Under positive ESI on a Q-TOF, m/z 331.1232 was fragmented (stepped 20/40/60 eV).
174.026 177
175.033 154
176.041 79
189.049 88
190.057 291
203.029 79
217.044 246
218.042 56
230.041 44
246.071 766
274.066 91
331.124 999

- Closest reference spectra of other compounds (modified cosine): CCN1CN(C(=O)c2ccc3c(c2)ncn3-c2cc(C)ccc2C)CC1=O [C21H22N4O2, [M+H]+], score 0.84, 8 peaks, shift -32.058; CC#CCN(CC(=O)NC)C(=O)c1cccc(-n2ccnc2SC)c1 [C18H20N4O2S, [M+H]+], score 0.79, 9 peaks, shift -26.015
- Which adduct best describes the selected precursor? [M+H]+
- What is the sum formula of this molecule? C16H18N4O2S
- Proposed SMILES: C=CCNC(=O)CNC(=O)c1cccc(-n2ccnc2SC)c1
- So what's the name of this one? 2-({3-[2-(methylsulfanyl)-1H-imidazol-1-yl]phenyl}formamido)-N-(prop-2-en-1-yl)acetamide
